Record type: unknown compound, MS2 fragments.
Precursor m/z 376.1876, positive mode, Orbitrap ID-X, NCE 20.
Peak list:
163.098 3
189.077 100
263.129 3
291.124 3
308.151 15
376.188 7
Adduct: [M+H]+
Precursor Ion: C20H22N7O+
Formula: C20H21N7O
Smiles: c1(Cn2cccn2)cccc(CNC(=O)c2cn(C)nc2-c2cnn(C)c2)c1
